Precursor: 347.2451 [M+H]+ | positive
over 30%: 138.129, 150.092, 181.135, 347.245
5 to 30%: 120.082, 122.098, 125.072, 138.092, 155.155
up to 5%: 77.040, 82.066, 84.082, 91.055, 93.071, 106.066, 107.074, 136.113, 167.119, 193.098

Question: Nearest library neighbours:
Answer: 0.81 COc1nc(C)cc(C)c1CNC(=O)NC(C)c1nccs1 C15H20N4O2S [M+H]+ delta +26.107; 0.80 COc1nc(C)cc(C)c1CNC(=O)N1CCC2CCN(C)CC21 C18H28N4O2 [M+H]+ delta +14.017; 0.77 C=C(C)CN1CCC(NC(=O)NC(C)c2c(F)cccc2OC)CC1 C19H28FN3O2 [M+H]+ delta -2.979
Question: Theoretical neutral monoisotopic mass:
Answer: 346.2369
Question: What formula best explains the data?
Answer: C19H30N4O2
Question: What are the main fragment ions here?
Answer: 181.135 C10H17N2O+; 150.092 C9H12NO+; 138.129 C9H16N+; 138.092 C8H12NO+; 120.082 C8H10N+
Question: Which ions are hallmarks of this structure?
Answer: 84.082 = tetrahydropyridinium (piperidine type)
Question: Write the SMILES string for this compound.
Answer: C=C(C)CN1CCC(NC(=O)NCc2c(C)cc(C)nc2OC)CC1
Question: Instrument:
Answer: Bruker timsTOF Pro 2
Question: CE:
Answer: stepped 20/40/60 eV
Question: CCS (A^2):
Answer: 186.7
